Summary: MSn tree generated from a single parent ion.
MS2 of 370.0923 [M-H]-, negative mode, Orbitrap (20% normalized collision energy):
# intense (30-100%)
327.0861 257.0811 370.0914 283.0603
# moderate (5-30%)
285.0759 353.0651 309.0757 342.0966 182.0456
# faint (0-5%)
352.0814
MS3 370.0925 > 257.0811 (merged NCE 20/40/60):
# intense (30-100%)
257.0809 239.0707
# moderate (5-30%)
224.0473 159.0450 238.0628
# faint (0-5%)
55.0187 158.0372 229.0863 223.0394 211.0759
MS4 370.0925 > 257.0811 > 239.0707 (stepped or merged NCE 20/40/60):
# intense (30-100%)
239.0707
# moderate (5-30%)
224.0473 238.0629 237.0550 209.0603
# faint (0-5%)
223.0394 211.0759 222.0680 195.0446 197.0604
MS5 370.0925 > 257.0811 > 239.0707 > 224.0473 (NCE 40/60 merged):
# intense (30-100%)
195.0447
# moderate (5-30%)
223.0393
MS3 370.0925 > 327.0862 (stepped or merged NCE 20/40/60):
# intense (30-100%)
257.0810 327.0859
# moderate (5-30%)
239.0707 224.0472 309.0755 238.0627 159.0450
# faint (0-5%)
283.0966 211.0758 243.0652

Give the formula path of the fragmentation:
C19H16NO7- -(C4H3NO3)-> C15H13O4- -(H2O)-> C15H11O3- -(CH3)-> C14H8O3-
C19H16NO7- -(CHNO)-> C18H15O6-
- So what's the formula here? C19H17NO7
- What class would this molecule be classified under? Tetracyclines
- Report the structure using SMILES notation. NC(=O)C1=C(O)C2(O)C(=O)C3=C(O)c4c(O)cccc4CC3CC2CC1=O
- What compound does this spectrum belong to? Incyclinide
